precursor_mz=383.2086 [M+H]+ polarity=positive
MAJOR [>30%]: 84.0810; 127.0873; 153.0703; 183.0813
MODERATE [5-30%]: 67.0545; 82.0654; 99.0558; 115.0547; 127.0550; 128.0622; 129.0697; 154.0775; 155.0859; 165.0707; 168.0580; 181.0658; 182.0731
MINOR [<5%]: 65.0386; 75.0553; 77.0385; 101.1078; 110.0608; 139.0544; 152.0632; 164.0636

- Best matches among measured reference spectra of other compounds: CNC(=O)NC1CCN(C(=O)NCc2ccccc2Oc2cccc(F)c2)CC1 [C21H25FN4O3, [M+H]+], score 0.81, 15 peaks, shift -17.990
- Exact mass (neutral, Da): 382.2005
- What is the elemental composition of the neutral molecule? C21H26N4O3
- What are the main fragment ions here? 183.0813 C13H11O+; 165.0707 C13H9+; 155.0859 C12H11+; 154.0775 C12H10+; 153.0703 C12H9+; 127.0873 C6H11N2O+; 99.0558 C4H7N2O+; 84.0810 C5H10N+
- SMILES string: O(c1ccccc1)c1cccc(CNC(=O)N2CCC(NC(=O)NC)CC2)c1
- Instrument: Bruker timsTOF Pro 2
- Collision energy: 60 eV
- Collision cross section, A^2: 183.8
